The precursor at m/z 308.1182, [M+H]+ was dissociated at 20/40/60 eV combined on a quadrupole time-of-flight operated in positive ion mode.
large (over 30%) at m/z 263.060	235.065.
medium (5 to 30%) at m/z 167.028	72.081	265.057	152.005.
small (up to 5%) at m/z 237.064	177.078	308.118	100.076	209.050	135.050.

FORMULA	C13H17N5O2S
SMILES	COc1ccc(-n2cnnc2SC(C)C(=O)N(C)C)cn1
